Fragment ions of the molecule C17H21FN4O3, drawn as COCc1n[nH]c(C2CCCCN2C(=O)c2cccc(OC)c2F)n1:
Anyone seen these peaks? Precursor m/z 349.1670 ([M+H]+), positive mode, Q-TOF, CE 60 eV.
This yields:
<pre>
• 153.0354:100
• 125.0406:51
• 95.0302:42
• 110.0171:42
• 77.0401:26
• 97.0455:6
• 75.0241:4
• 74.0170:3
• 82.0225:3
• 84.0818:2
• 164.1063:2
• 135.0924:2
</pre>
